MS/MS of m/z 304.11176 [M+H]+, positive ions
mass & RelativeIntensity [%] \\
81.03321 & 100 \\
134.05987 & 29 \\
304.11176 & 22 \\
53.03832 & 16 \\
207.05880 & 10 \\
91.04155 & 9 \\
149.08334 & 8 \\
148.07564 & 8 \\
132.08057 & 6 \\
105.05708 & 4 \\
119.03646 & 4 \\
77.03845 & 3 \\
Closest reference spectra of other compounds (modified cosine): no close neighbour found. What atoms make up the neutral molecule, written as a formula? C15H17N3O2S. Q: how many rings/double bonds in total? 9. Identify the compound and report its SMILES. N(NC(=S)NCc1ccco1)=C(C)c1ccc(OC)cc1. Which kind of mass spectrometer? Orbitrap ID-X, MSn scans merged into one pseudo-MS2. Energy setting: merged NCE 15/20/40/45/60.
